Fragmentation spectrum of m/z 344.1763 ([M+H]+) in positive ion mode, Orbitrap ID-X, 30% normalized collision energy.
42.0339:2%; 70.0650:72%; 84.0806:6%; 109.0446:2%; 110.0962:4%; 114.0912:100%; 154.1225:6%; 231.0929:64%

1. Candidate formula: C19H22FN3O2
2. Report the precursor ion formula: C19H23FN3O2+
3. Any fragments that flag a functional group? 109.0446 = fluorobenzyl
4. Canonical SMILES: O=C(NCC1CCN1C1CCOCC1)c1cc(F)c2ncccc2c1
